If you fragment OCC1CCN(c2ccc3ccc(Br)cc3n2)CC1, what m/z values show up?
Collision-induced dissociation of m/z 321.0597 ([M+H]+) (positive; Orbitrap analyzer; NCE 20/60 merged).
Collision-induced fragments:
79.054 <4>;
205.960 <6>;
222.987 <8>;
223.971 <15>;
234.986 <42>;
249.002 <7>;
319.044 <5>;
321.060 <100>
